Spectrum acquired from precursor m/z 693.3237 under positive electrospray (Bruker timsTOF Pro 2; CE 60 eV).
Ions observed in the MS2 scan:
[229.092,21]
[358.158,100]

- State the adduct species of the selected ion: [2M+Na]+
- What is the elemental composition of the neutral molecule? C17H25N3O2S
